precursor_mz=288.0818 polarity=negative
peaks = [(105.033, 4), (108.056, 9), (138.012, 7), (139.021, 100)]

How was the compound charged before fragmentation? [M-H]-
What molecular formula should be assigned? C14H15N3O2S
Peak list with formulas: 139.021 C7H7OS-; 138.012 C5H4N3S-; 108.056 C5H6N3-
What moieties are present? ester, methoxy, thioether, benzene ring
Which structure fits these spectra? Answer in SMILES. COC(=O)c1ccc(CSc2nnc(C3CC3)[nH]2)cc1
Instrument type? Bruker timsTOF Pro 2
CE: 60 eV
CCS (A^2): 174.3
